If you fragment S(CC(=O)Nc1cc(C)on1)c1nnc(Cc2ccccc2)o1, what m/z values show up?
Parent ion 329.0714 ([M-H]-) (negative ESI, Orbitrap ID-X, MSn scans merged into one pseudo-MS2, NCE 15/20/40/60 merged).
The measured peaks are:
#mz | Abundance (%)
255.0881 | 33.9
191.0278 | 14.8
122.0360 | 100.0
114.9971 | 24.1
82.0298 | 24.9
66.0097 | 13.0
57.9755 | 41.2
41.9981 | 9.5
